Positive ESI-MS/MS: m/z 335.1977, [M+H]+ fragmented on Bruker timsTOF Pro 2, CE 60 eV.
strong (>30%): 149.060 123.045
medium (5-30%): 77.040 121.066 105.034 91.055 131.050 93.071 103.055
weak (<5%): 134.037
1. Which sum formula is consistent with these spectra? C18H26N2O4
2. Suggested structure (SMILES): CN(C)C(=O)CC1(O)CCCN(Cc2ccc3c(c2)OCCO3)C1
